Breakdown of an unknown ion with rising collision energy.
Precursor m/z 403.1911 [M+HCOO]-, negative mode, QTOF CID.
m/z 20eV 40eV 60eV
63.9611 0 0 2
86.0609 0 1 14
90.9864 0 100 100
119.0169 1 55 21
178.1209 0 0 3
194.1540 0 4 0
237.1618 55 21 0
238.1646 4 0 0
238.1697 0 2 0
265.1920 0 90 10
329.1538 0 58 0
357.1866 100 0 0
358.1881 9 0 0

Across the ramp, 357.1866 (C17H29N2O4S-) is the base peak at the low end and 90.9864 (C2H3O2S-) at the high end.
Fragmentation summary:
357.1866 C17H29N2O4S-, 329.1538 C15H25N2O4S-, 265.1920 C15H25N2O2-, 237.1618 C13H21N2O2-, 119.0169 C4H7O2S-, 90.9864 C2H3O2S-, 86.0609 C4H8NO-
MolecularFormula:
C17H30N2O4S
Annotated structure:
CCCC(=O)NCC1CCC(CNC(=O)C2CCCS2(=O)=O)CC1
So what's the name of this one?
1,1-dioxo-N-{[(1r,4r)-4-(butanamidomethyl)cyclohexyl]methyl}-1lambda6-thiolane-2-carboxamide
